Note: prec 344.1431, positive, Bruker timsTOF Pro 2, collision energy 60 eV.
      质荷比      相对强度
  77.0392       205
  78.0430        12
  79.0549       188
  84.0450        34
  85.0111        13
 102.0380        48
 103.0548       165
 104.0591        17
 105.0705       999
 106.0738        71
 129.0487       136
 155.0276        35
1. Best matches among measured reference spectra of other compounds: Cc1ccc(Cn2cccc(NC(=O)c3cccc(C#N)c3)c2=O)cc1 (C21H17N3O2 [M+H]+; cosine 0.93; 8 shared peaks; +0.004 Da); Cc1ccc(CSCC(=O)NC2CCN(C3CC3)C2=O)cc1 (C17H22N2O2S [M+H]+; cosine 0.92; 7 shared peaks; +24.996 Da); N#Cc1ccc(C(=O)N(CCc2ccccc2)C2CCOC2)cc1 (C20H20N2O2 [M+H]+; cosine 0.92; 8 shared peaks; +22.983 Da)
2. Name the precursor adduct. [M+H]+
3. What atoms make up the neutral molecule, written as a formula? C18H21N3O2S
4. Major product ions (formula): 105.0705 C8H9+; 79.0549 C6H7+; 77.0392 C6H5+
5. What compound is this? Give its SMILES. CCc1ncsc1NC(=O)C1CCC(=O)N1Cc1ccc(C)cc1
